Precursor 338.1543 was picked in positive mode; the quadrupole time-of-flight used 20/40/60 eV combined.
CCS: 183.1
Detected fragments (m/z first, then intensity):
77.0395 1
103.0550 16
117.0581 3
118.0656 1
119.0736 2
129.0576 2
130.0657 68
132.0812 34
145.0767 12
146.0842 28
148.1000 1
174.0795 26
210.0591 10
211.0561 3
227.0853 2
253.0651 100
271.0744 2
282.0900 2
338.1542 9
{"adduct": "[M+H]+", "candidate_formulas": "C14H28NO4PS (-1.9 ppm), C16H23N3O3S (+3.0 ppm), C12H23N3O8 (-4.4 ppm); 46 CHNOPSFCl formulas within 10 ppm", "formula": "C16H23N3O3S", "fragments": "253.0651 C11H13N2O3S+, 132.0812 C9H10N+, 130.0657 C9H8N+", "smiles": "CC(C)=CCNC(=O)N1CCc2c(cccc2NS(C)(=O)=O)C1"}
